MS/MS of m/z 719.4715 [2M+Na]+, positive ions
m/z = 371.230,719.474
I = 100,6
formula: C20H32N2O3
fragments: 371.230 C20H32N2NaO3+
instrument: Bruker timsTOF Pro 2
collision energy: 20 eV
ccs: 280.6
